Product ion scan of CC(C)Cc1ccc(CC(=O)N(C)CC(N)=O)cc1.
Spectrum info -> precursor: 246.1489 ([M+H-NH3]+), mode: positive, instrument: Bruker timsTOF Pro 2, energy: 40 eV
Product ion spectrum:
big peaks (above 30% of base peak): 91.055 [C7H7+]	105.070 [C8H9+]	147.117 [C11H15+]
small peaks (below 5%): 79.055 [C6H7+]	103.055 [C8H7+]	133.065 [C9H9O+]
Collision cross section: 163.0
